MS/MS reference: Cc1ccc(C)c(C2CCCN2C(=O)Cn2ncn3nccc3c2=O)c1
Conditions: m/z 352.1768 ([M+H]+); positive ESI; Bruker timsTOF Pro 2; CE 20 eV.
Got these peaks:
         M/Z            I
-------------------------
    177.0413          100
    176.1440           86
    352.1772           72
    149.0465           69
    159.1178           41
